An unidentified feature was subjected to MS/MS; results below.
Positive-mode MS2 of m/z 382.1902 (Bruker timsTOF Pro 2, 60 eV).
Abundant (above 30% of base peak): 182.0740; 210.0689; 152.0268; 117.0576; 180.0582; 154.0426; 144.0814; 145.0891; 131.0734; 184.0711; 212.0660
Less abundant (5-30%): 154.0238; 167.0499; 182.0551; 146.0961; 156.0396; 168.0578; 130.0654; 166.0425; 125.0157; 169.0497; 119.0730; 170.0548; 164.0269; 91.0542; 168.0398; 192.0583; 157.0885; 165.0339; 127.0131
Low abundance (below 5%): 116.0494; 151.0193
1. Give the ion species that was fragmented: [M+H]+
2. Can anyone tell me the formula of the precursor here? C19H29ClN3O3+
3. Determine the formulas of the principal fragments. 210.0689 C11H13ClNO+, 182.0740 C10H13ClN+, 180.0582 C10H11ClN+, 154.0426 C8H9ClN+, 152.0268 C8H7ClN+, 145.0891 C10H11N+, 144.0814 C10H10N+, 117.0576 C8H7N+
4. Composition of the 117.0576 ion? C8H7N+
5. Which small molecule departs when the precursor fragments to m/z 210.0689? C8H16N2O2
6. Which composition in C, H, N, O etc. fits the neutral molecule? C19H28ClN3O3
7. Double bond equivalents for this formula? 7
8. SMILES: c1c(Cl)ccc(N2CCOCC2)c1CNC(=O)NCC1CCOC1(C)C
9. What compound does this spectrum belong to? 1-{[5-chloro-2-(morpholin-4-yl)phenyl]methyl}-3-[(2,2-dimethyloxolan-3-yl)methyl]urea
